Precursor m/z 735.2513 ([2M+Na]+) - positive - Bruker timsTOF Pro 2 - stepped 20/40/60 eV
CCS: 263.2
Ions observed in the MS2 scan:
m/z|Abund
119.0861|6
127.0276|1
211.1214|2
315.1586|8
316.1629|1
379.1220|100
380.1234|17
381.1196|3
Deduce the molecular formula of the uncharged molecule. C18H20N4O2S. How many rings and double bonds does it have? 11. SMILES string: CCn1c(-c2ccccn2)nnc1S(=O)(=O)Cc1cc(C)cc(C)c1.
